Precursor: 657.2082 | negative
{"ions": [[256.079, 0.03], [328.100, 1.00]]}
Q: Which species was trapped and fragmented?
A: [2M-H]-
Q: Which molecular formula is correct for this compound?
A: C15H17F2NO5
Q: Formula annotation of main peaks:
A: 328.100 C15H16F2NO5-, 256.079 C12H12F2NO3-
Q: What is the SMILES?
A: O=C(O)CCN(Cc1ccc(F)c(F)c1)C(=O)C1COCCO1
Q: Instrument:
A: Bruker timsTOF Pro 2
Q: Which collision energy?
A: 20 eV
Q: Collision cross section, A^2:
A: 249.6
